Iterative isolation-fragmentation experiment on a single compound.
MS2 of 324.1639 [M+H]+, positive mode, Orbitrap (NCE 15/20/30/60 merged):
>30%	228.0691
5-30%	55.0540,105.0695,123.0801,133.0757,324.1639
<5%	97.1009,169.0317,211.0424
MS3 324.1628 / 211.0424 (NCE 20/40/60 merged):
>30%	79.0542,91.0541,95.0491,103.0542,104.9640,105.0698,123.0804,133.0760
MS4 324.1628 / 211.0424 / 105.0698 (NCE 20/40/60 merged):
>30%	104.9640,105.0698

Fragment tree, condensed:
C17H26NO3S+, minus C7H15N gives C10H11O3S+, minus C2H2O3S gives C8H9+
Give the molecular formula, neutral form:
C17H25NO3S
Identify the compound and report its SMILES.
Cc1ccc(S(=O)(=O)CC(=O)NC2CCCCCC2)cc1C
